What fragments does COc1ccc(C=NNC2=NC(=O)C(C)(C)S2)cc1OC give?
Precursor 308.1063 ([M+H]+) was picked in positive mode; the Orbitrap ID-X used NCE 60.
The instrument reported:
above 30% of base peak	56.0496,58.0652,75.0264 [C3H7S+],77.0387 [C6H5+],79.0544 [C6H7+],94.0415 [C6H6O+],95.0494 [C6H7O+],122.0366 [C7H6O2+]
